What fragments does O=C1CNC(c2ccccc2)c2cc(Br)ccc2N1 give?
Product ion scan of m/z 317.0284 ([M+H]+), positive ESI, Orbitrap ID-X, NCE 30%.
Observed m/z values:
91.0537:87[C7H7+] 181.0880:5[C13H11N+] 193.0879:3[C14H11N+] 209.9545:10[C8H5BrNO+] 260.0064:100[C13H11BrN+] 300.0014:4[C15H11BrNO+]
